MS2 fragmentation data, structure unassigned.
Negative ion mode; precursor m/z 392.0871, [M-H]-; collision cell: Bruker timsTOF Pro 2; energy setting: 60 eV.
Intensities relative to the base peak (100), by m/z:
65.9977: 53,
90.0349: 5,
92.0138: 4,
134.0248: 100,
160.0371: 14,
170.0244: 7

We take [M-H]-, so the intact neutral weighs 392.0871 + 1.0073 = 393.0944 Da.
Accurate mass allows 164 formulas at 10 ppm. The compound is C18H14F3N3O4 (+1.9 ppm, 12 rings plus double bonds).
How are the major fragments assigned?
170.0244 C10H4NO2-, loss of C8H9F3N2O2
134.0248 C7H4NO2-, loss of C11H9F3N2O2
90.0349 C6H4N-, loss of C12H9F3N2O4
65.9977 C3NO-, loss of C15H13F3N2O3
Fragment-to-structure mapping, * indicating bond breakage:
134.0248 *c1cc(-c2ccco2)on1
90.0349 *Nc1ccccc1*
65.9977 *c1cc(*)on1
Candidate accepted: CN(CC(=O)Nc1ccccc1C(F)(F)F)C(=O)c1cc(-c2ccco2)on1, C18H14F3N3O4.
